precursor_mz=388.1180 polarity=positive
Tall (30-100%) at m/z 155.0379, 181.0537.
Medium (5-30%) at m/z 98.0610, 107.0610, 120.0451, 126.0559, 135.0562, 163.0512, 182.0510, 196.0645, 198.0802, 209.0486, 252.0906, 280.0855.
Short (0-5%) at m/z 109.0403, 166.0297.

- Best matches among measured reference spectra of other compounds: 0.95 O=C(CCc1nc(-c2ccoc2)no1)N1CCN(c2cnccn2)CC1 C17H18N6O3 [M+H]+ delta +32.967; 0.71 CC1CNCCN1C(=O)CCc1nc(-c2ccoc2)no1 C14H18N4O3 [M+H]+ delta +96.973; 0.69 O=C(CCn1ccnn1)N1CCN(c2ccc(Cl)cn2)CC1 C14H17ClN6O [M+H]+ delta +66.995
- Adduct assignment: [M+H]+
- Give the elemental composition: C18H18ClN5O3
- Report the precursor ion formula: C18H19ClN5O3+
- Main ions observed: 198.0802 C9H13ClN3+, 181.0537 C9H10ClN2+, 155.0379 C7H8ClN2+
- Structure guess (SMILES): O=C(CCc1nc(-c2ccoc2)no1)N1CCN(c2ncccc2Cl)CC1
- Instrument: Bruker timsTOF Pro 2
- Which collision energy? 40 eV
- Collision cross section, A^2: 177.2
